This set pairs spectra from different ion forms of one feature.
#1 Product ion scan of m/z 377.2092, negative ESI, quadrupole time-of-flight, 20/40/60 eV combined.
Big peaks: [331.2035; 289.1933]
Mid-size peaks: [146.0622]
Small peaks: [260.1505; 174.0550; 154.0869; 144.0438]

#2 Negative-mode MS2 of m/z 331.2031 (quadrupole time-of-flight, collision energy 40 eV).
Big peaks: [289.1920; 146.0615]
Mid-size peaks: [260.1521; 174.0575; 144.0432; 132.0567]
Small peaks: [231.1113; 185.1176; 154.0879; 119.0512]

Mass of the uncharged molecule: 332.2110 from 377.2092 as [M+HCOO]-, 332.2104 from 331.2031 as [M-H]-.
Formula: C19H28N2O3
Fragments: from the [M-H]- precursor, 289.1920 C17H25N2O2-, 260.1521 C15H20N2O2-, 174.0575 C10H8NO2-, 146.0615 C9H8NO-, 132.0567 C9H8O-
Smiles: CCOc1ccc(C2CC2NC(=O)C(NC(C)=O)C(C)(C)C)cc1
Name: (2S)-2-acetamido-N-[(1R,2S)-2-(4-ethoxyphenyl)cyclopropyl]-3,3-dimethylbutanamide
